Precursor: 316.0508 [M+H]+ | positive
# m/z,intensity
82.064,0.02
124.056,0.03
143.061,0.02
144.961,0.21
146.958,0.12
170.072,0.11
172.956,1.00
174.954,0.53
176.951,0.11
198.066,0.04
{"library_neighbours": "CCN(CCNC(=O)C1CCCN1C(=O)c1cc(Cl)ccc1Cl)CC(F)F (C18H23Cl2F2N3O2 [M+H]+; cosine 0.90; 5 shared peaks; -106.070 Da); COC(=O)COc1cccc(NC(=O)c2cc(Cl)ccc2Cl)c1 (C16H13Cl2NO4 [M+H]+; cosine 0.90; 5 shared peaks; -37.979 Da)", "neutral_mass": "315.0429", "formula": "C14H15Cl2NO3", "fragments": "172.956 C7H3Cl2O+; 144.961 C6H3Cl2+", "smiles": "O=C(O)CC1CCN(C(=O)c2ccc(Cl)c(Cl)c2)CC1", "instrument": "Bruker timsTOF Pro 2", "collision_energy": "40 eV", "ccs": "172.3"}
